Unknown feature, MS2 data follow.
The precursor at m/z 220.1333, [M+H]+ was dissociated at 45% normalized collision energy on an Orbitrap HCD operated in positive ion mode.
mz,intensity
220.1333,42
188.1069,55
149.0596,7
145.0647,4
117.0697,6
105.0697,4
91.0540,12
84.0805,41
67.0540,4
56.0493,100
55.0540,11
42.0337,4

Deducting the [M+H]+ adduct from the precursor gives 220.1333 - 1.0073 = 219.1260 Da.
Mass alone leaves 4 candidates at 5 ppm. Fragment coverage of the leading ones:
C13H17NO2 +0.4 ppm, 100%
C6H17N7S -2.7 ppm, 65%
C8H18ClN5 +4.3 ppm, 65%
C10H18FNO3 -4.8 ppm, 65%
The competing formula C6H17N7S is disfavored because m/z 188.1069, explained by C13H17NO2 as C12H14NO+, is not a subformula ion of it.
C13H17NO2 (+0.4 ppm, RDBE 6) gives the best fit to the product ions.
Diagnostic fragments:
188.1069 C12H14NO+, loss of methanol (CH4O)
91.0540 C7H7+, loss of C6H11NO2; benzyl/tropylium
84.0805 C5H10N+, loss of C8H8O2; tetrahydropyridinium (piperidine type)
56.0493 C3H6N+, loss of C10H12O2
55.0540 C4H7+, loss of C9H11NO2
Rough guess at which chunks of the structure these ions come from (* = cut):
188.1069 *C(=O)c1cccc(C2CCNCC2)c1
84.0805 *C1CCNCC1
Top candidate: Methyl 3-(piperidin-4-yl)benzoate, C13H17NO2, SMILES C1CC(c2cccc(C(=O)OC)c2)CCN1
